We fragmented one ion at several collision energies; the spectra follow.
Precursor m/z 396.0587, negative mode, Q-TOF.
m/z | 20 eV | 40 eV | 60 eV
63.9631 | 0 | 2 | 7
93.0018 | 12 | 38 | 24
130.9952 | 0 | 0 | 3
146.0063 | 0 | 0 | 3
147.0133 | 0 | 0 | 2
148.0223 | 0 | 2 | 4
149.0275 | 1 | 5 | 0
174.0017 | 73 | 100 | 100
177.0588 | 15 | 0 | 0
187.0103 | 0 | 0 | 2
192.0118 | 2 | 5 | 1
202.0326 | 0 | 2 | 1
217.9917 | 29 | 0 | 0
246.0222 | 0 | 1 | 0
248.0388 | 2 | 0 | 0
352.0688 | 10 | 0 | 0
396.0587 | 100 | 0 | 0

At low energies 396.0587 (C17H18NO6S2-) dominates the spectrum; 174.0017 (C9H4NOS-) does so at high energies.
Ion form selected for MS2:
[M-H]-
Exercise: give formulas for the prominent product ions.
352.0688 C16H18NO4S2-, 217.9917 C10H4NO3S-, 177.0588 C7H13O3S-, 174.0017 C9H4NOS-, 93.0018 C2H5O2S-
Proposed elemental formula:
C17H19NO6S2
Structure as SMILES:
CC(C(=O)Nc1ccc2sc(C(=O)O)cc2c1)S(=O)(=O)C1CCOCC1
